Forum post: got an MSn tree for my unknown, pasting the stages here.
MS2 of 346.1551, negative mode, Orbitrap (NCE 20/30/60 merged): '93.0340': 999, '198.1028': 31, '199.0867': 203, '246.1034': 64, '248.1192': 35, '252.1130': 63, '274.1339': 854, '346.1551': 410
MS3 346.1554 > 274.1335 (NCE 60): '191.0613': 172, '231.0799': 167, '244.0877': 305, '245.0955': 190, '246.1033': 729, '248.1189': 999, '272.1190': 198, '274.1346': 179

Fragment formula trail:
C21H20N3O2- -(C3H4O2)-> C18H16N3-
Adduct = [M-H]-
Formula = C21H21N3O2
Smiles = CC(Oc1ccccc1)C(=O)Nc1cccc(-c2cnc3n2CCC3)c1
